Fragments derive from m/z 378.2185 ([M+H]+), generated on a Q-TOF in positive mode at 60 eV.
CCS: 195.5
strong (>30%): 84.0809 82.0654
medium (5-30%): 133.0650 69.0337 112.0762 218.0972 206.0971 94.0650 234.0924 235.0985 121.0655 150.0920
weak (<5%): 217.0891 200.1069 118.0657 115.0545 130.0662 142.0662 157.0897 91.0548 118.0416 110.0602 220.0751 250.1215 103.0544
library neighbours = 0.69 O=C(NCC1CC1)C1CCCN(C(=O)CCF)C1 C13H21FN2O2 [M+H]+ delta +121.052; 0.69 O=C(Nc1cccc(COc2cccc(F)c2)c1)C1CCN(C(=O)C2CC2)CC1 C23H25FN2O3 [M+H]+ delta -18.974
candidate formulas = C20H28FN3O3 (-0.7 ppm), C11H30F2N7O3P (-0.9 ppm), C12H30ClF2N7O2 (-1.4 ppm), C23H27N3O2 (+2.4 ppm); 43 CHNOPSFCl formulas within 10 ppm
formula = C23H27N3O2
fragments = 133.0650 C9H9O+; 112.0762 C6H10NO+; 84.0809 C5H10N+; 82.0654 C5H8N+; 69.0337 C4H5O+
smiles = c1cc(C(CNC(=O)C2CCN(C)C2)c2c[nH]c3ccccc23)ccc1OC
name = N-[2-(1H-indol-3-yl)-2-(4-methoxyphenyl)ethyl]-1-methylpyrrolidine-3-carboxamide
